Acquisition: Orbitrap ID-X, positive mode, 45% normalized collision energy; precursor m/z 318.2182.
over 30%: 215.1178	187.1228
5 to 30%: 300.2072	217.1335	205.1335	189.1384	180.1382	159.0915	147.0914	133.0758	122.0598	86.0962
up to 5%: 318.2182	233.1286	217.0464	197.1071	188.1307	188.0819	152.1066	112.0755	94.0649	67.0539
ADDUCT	[M+H]+
FORMULA	C18H27N3O2
SMILES	CC(O)c1cccc(N2CCC(C(=O)N3CCCCC3)CC2)n1
